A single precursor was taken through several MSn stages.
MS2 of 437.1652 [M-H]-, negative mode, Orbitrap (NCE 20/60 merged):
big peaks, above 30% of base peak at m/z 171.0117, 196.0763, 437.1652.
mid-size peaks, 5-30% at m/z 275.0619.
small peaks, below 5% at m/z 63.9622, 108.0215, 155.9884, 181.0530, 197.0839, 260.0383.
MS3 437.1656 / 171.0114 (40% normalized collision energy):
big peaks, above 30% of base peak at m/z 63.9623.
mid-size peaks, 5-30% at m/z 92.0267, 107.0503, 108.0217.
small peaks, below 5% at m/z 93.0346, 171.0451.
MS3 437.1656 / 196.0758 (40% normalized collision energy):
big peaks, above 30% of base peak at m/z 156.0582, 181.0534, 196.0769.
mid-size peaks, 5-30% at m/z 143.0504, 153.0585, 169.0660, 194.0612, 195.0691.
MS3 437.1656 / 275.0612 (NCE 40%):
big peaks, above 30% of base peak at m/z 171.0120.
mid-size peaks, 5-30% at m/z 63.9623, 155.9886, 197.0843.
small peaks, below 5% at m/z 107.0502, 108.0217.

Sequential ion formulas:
C23H25N4O3S-, minus C16H18N4 gives C7H7O3S-
{"formula": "C23H26N4O3S", "smiles": "c1cc(S(=O)(=O)Nc2ccc(CN3CCN(c4ccccn4)CC3)cc2)ccc1OC"}
